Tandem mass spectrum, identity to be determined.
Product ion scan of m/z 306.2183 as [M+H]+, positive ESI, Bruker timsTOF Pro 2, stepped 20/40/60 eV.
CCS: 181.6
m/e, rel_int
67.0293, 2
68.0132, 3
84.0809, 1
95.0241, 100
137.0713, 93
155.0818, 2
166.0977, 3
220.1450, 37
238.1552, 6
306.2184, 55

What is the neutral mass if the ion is [M+H]+? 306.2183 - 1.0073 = 305.2110 Da.
Accurate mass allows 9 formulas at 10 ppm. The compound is C17H27N3O2 (+2.3 ppm, 6 rings plus double bonds).
Main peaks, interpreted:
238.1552 C12H20N3O2+, loss of C5H8
220.1450 C12H18N3O+, loss of C5H10O
137.0713 C7H9N2O+, loss of C10H19NO
95.0241 C4H3N2O+, loss of C13H25NO
68.0132 C3H2NO+, loss of C14H26N2O
Substructure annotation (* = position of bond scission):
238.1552 *OC1CCN(C(=O)c2cn(C(C)C)cn2)CC1
220.1450 *C1CCN(C(=O)c2cn(C(C)C)cn2)CC1
137.0713 *C(=O)c1cn(C(C)C)cn1
95.0241 *C(=O)c1cn(*)cn1
We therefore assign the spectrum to CC(C)n1cnc(C(=O)N2CCC(OC3CCCC3)CC2)c1, a compound of formula C17H27N3O2.
